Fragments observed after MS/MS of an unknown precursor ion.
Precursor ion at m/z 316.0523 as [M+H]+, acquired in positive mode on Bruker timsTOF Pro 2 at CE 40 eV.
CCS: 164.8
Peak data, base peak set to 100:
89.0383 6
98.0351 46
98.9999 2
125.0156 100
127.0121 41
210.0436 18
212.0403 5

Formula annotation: C12H14ClN3O3S
Which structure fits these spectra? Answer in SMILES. CCCn1c(O)nnc1S(=O)(=O)Cc1ccc(Cl)cc1
